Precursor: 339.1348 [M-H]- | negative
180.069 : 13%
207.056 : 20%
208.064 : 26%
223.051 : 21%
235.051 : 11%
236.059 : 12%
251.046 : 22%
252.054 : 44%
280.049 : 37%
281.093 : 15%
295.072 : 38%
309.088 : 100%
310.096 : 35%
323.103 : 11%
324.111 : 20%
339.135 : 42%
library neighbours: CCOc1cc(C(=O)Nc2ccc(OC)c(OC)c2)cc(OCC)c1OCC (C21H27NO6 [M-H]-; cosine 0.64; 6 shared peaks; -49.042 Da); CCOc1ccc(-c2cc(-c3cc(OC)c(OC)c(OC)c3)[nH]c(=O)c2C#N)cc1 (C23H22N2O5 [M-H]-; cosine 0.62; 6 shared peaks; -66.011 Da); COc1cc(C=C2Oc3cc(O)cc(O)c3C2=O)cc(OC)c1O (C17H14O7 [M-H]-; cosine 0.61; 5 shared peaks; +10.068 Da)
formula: C19H20N2O4
fragments: 310.096 C17H14N2O4-; 309.088 C17H13N2O4-; 295.072 C16H11N2O4-
smiles: CCOc1ccc(-c2[nH]ncc2-c2ccc(OC)c(OC)c2)c(O)c1
instrument: Orbitrap ID-X, MSn scans merged into one pseudo-MS2
collision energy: NCE 20/40/45/60 merged
